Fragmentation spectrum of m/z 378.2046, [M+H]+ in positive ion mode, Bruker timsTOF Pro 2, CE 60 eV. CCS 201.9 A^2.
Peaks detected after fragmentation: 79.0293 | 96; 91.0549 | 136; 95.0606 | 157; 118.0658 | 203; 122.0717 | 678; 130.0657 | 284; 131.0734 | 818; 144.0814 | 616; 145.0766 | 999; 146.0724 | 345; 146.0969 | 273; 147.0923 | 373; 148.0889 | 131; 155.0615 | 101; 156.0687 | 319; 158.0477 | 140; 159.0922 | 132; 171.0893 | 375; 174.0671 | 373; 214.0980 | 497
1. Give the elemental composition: C20H23N7O
2. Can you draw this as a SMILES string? Cc1ccc(-n2nc(NC(=O)N3CCN(c4cnccn4)CC3)cc2C)cc1
